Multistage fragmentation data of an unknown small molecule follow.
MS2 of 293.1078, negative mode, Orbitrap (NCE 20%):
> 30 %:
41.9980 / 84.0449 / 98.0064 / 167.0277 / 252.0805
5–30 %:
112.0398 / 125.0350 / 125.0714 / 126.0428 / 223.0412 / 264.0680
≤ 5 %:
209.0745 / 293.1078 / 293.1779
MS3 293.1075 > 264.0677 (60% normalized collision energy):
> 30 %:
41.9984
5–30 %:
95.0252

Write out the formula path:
C13H17N4O2S- -(C2H5)-> C11H12N4O2S-
1. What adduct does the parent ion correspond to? [M-H]-
2. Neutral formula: C13H18N4O2S
3. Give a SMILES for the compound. CCc1onc(C)c1NC(=O)NC(C)c1ncc(C)s1
4. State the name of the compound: 3-(5-ethyl-3-methyl-1,2-oxazol-4-yl)-1-[1-(5-methyl-1,3-thiazol-2-yl)ethyl]urea
